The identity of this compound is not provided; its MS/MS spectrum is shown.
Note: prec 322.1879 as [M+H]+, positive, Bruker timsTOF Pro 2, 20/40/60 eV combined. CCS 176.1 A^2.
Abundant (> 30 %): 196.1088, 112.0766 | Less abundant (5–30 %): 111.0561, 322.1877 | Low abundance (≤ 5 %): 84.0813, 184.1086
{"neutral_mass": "321.1801", "fragments": "196.1088 C9H14N3O2+; 112.0766 C6H10NO+; 111.0561 C5H7N2O+", "formula": "C15H23N5O3", "rdbe": "7", "groups": "tertiary amine; morpholine", "smiles": "Cc1nnc(C2CN(Cc3noc(C(C)(C)C)n3)CC(C)O2)o1"}
